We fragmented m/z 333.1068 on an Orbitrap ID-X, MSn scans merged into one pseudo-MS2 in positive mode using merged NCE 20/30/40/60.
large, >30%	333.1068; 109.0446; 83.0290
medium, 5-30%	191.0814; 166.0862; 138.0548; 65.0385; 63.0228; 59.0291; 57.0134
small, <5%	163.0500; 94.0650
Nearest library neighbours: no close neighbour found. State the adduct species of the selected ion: [M+H]+. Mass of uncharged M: 332.0995. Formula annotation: C17H17FN2O2S. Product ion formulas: 166.0862 C9H12NO2+, 138.0548 C7H8NO2+, 109.0446 C7H6F+, 94.0650 C6H8N+. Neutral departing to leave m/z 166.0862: C8H6FNS. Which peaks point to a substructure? 109.0446 = fluorobenzyl. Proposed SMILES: CCOC(=O)c1ccc(NC(=S)NCc2ccc(F)cc2)cc1.
